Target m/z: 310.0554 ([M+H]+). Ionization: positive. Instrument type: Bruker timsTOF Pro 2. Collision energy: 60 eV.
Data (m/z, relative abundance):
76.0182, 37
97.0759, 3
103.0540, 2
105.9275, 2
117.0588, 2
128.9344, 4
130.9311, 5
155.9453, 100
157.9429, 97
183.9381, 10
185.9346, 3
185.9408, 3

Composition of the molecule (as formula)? C13H16BrN3O. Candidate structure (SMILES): O=C(c1cncc(Br)c1)N1CCN(C2CC2)CC1.
